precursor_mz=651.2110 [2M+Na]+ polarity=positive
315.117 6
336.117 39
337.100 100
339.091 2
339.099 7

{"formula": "C14H19FN2O3S", "rdbe": "6", "instrument": "Bruker timsTOF Pro 2", "collision_energy": "20 eV", "ccs": "241.5"}
